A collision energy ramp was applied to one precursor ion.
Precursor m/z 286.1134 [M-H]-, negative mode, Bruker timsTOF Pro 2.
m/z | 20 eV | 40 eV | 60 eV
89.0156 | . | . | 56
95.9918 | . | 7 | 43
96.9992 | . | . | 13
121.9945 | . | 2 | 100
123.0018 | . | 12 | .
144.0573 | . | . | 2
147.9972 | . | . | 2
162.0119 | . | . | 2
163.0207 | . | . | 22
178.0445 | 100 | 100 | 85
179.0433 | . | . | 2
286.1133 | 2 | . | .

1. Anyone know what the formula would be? C14H17N5S
2. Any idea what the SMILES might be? CCc1nc(NCc2[nH]nc(C)c2C)c2ccsc2n1
